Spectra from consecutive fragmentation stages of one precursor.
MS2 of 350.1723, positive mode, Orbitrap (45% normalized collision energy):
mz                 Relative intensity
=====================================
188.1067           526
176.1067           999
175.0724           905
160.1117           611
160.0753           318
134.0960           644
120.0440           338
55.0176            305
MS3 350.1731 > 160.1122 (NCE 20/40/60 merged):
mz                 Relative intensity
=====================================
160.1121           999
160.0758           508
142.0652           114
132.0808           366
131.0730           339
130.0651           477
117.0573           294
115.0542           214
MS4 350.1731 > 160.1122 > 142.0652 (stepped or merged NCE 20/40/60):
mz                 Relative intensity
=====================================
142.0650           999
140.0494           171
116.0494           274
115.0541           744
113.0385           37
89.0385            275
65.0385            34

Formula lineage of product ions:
C18H20N7O+ -(C7H6N6O)-> C11H14N+ -(CH6)-> C10H8N+
Question: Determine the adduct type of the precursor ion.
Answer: [M+H]+
Question: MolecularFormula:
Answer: C18H19N7O
Question: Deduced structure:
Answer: CCN(C(=O)C1CN(c2cc(-n3cncn3)ncn2)C1)c1ccccc1
